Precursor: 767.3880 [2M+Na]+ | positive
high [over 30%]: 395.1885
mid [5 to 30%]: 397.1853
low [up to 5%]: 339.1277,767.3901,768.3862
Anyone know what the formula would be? C20H28N4OS. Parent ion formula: C40H56N8NaO2S2+. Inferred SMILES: Cc1cnc(C2CCN(C(=O)c3cc(C4CC4)n(C(C)(C)C)n3)CC2)s1. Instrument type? Bruker timsTOF Pro 2. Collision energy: 20/40/60 eV combined. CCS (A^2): 291.8.
